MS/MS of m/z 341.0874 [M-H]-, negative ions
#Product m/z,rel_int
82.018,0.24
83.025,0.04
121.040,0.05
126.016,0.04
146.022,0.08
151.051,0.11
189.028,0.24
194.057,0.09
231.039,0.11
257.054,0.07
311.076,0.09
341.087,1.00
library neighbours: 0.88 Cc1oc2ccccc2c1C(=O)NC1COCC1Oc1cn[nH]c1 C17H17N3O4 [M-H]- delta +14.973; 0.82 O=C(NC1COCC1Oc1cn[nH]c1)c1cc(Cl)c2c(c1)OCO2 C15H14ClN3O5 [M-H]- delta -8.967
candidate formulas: C14H13F3N4O3 (+2.1 ppm), C12H15F5N4S (+2.7 ppm), C9H11F5N8O (-8.5 ppm); 93 CHNOPSFCl formulas within 10 ppm
formula: C14H13F3N4O3
precursor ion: C14H12F3N4O3-
fragments: 311.076 C13H10F3N4O2-, 257.054 C11H8F3N2O2-, 231.039 C9H6F3N2O2-, 194.057 C8H8N3O3-, 189.028 C7H4F3N2O-, 151.051 C7H7N2O2-, 146.022 C6H3F3N-, 82.018 C3H2N2O-
rdbe: 9
name: N-[(3S,4S)-4-(1H-pyrazol-4-yloxy)oxolan-3-yl]-5-(trifluoromethyl)pyridine-2-carboxamide
smiles: O=C(NC1COCC1Oc1cn[nH]c1)c1ccc(C(F)(F)F)cn1
instrument: Bruker timsTOF Pro 2
collision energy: 20/40/60 eV combined
ccs: 173.0
